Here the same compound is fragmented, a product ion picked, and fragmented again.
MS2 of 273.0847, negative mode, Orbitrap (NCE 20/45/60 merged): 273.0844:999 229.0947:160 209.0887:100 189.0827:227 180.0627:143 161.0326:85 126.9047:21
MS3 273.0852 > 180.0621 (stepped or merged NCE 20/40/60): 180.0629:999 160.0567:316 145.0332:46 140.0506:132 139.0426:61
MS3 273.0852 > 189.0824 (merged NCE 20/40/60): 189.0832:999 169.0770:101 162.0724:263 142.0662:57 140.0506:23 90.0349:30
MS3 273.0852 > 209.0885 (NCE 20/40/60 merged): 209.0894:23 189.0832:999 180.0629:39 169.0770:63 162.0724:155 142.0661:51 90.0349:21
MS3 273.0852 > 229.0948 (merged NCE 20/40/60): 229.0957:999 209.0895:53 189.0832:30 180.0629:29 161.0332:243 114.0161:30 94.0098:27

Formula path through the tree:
C12H12F3N2O2- -(C2H4FNO2)-> C10H8F2N-
C12H12F3N2O2- -(CH2F2O2)-> C11H10FN2-
C12H12F3N2O2- -(CHFO2)-> C11H11F2N2-
C12H12F3N2O2- -(CO2)-> C11H12F3N2-
1. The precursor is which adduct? [M-H]-
2. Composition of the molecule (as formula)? C12H13F3N2O2
3. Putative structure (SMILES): O=C(O)C1CCN(c2ccc(C(F)(F)F)cn2)CC1
